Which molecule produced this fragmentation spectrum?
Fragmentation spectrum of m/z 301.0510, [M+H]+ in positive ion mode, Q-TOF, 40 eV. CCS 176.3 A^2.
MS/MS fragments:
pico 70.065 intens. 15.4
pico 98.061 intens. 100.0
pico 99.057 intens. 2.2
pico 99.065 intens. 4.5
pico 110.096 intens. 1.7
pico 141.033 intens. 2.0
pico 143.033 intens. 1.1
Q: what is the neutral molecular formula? C13H14Cl2N2O2
Library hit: N-(3,5-dichloro-4-methylphenyl)-6-oxopiperidine-2-carboxamide
Which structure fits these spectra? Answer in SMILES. c1c(NC(=O)C2CCCC(=O)N2)cc(Cl)c(C)c1Cl
